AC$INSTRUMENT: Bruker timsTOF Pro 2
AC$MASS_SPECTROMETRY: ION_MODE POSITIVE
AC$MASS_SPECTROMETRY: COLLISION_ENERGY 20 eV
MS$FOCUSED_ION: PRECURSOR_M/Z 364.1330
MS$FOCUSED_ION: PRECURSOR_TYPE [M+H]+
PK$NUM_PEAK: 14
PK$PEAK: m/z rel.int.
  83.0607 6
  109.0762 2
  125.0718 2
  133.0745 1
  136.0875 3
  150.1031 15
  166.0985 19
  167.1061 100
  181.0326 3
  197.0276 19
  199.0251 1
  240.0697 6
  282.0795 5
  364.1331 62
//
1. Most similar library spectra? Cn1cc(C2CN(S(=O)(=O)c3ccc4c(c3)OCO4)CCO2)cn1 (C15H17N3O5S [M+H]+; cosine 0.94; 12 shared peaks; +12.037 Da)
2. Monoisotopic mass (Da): 363.1253
3. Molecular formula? C17H21N3O4S
4. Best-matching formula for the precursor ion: C17H22N3O4S+
5. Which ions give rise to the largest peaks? 240.0697 C11H14NO3S+, 197.0276 C9H9O3S+, 166.0985 C8H12N3O+, 150.1031 C8H12N3+, 83.0607 C4H7N2+
6. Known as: 2-(1-methyl-1H-pyrazol-4-yl)-4-[(2-methyl-2,3-dihydro-1-benzofuran-5-yl)sulfonyl]morpholine
7. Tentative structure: CC1Cc2cc(S(=O)(=O)N3CCOC(c4cnn(C)c4)C3)ccc2O1
